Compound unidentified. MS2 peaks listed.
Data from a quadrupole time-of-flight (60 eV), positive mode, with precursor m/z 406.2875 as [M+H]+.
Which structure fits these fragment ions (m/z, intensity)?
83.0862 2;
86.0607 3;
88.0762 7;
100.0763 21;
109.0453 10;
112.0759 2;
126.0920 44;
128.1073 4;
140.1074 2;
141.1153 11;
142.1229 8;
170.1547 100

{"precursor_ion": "C23H37FN3O2+", "diagnostic_ions": "109.0453 = fluorobenzyl, 100.0763 = methylene-morpholinium", "formula": "C23H36FN3O2", "groups": "amide, tertiary amine, benzene ring, piperidine, morpholine, aryl fluoride", "smiles": "CCC(CC)C(C(=O)NC1CCN(Cc2ccc(F)cc2)CC1)N1CCOCC1"}
